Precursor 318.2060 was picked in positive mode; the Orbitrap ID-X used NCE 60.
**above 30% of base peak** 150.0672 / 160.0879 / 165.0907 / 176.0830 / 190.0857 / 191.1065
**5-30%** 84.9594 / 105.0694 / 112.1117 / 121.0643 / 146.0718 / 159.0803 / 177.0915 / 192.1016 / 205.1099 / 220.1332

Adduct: [M+H]+
Formula: C19H27NO3
Smiles: CCCCC1CN2CCc3cc(OC)c(OC)cc3C2CC1=O
